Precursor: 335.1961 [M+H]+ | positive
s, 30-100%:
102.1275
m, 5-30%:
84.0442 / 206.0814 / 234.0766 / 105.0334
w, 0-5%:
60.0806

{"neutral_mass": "334.1893", "formula": "C18H26N2O4", "fragments": "234.0766 C12H12NO4+; 206.0814 C11H12NO3+; 105.0334 C7H5O+; 102.1275 C6H16N+; 84.0442 C4H6NO+", "diagnostic_ions": "105.0334 = benzoyl", "smiles": "CCCN(CCC)C(=O)C(CCC(=O)O)NC(=O)c1ccccc1", "name": "proglumide", "instrument": "Orbitrap ID-X", "collision_energy": "NCE 20"}
